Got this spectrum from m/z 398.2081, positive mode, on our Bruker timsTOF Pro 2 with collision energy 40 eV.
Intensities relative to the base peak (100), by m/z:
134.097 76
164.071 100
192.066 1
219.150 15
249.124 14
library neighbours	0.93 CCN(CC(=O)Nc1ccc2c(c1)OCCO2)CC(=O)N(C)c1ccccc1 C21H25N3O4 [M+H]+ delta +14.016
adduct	[M+H]+
formula	C22H27N3O4
groups	amide; tertiary amine; benzene ring
smiles	CCc1ccc(NC(=O)CN(CC)CC(=O)Nc2ccc3c(c2)OCCO3)cc1
